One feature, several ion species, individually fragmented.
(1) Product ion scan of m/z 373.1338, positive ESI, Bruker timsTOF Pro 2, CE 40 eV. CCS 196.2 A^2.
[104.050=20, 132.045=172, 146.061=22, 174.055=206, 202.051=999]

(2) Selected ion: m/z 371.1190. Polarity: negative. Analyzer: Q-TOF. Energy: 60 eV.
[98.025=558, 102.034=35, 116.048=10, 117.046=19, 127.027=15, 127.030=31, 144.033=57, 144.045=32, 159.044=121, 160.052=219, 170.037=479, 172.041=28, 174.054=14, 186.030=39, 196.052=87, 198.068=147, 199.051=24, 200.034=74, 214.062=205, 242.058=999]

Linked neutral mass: 372.1265 from 373.1338 as [M+H]+, 372.1263 from 371.1190 as [M-H]-
So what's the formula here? C18H20N4O3S
For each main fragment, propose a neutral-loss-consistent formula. from the [M-H]- precursor, 200.034 C11H6NO3-, 159.044 C10H7O2-, 144.033 C8H4N2O-, 102.034 C7H4N-, 98.025 C4H4NO2-
Identify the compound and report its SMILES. CCC(CC)c1nnc(NC(=O)c2cccc(N3C(=O)CCC3=O)c2)s1
